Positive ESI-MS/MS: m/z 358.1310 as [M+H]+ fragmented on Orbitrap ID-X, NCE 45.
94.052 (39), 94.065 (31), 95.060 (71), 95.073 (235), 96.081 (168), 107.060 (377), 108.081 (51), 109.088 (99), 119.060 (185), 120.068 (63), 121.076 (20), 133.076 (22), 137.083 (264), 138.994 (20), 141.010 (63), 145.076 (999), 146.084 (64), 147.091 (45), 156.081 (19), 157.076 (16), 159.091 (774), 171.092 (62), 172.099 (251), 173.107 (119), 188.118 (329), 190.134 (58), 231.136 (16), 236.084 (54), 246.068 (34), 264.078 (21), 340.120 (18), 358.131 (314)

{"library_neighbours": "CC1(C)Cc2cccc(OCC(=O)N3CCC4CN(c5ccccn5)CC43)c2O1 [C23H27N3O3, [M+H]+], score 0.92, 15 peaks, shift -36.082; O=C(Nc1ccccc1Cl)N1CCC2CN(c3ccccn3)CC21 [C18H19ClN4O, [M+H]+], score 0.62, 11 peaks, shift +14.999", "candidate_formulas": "C17H24FNO2S2 (+1.3 ppm), C19H20ClN3O2 (-1.9 ppm), C13H20F4N3O2P (+2.2 ppm); 36 CHNOPSFCl formulas within 5 ppm", "formula": "C19H20ClN3O2", "precursor_ion": "C19H21ClN3O2+", "fragments": "188.118 C11H14N3+, 172.099 C11H12N2+, 159.091 C10H11N2+, 145.076 C9H9N2+, 119.060 C7H7N2+, 107.060 C6H7N2+, 96.081 C6H10N+, 95.073 C6H9N+", "rdbe": "11", "smiles": "c1cc(Cl)ccc1OCC(=O)N1CCC2CN(c3ccccn3)CC21"}
